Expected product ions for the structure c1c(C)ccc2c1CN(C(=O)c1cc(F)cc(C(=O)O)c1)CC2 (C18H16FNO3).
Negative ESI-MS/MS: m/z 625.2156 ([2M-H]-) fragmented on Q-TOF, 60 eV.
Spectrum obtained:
95.0300 : 2
138.0357 : 8
144.0835 : 4
248.1071 : 16
268.1141 : 100
CCS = 239.5
